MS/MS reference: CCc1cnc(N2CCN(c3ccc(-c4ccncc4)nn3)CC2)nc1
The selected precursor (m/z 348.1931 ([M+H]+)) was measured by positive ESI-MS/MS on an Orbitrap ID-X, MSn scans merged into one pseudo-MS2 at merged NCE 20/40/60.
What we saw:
mz,intensity,formula
51.0229,35,C4H3+
77.0385,7,
78.0337,7,C5H4N+
96.0443,5,
104.0493,76,
117.0572,5,
125.0708,8,
143.0602,5,C9H7N2+
144.0681,7,C9H8N2+
150.1025,25,C8H12N3+
161.0947,8,C9H11N3+
171.0790,5,
172.0868,7,C10H10N3+
176.1182,48,C10H14N3+
199.0977,52,C11H11N4+
348.1931,100,C19H22N7+
